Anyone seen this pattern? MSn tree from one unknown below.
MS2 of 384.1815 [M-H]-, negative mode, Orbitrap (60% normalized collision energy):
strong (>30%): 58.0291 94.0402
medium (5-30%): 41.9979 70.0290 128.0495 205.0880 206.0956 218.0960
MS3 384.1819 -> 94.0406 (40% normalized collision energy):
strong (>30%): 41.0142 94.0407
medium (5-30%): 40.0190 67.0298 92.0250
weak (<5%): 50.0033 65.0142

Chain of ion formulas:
C23H22N5O- -(C19H18N2O)-> C4H4N3-
Elemental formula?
C23H23N5O
Compound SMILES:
O=C(CCNc1ncccn1)NCC(c1ccccc1)c1c[nH]c2ccccc12
